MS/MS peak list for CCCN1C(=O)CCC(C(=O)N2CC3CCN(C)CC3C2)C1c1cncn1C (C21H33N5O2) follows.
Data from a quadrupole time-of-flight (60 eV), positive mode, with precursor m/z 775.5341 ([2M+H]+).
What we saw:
141.1396 33 C8H17N2+
167.1166 15 C9H15N2O+
248.1409 100 C13H18N3O2+
388.2694 82 C21H34N5O2+
